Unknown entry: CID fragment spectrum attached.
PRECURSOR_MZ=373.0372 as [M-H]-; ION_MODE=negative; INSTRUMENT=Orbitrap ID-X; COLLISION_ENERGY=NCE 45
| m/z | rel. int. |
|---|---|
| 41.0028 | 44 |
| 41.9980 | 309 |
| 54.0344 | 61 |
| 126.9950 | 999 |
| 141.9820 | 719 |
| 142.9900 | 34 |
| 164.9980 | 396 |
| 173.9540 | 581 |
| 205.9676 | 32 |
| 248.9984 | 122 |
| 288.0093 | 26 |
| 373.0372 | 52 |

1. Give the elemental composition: C13H15ClN4O5S
2. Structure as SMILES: COCCOc1ccc(Cl)cc1S(=O)(=O)NC(=O)c1cnnn1C
